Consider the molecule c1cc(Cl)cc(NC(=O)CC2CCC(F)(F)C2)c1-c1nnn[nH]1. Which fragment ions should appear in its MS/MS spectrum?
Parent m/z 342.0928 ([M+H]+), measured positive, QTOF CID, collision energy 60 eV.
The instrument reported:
over 30%:
77.039, 79.055, 85.045, 99.061, 140.027
5 to 30%:
104.050, 105.058, 113.017, 133.064, 153.021
up to 5%:
106.053, 109.045
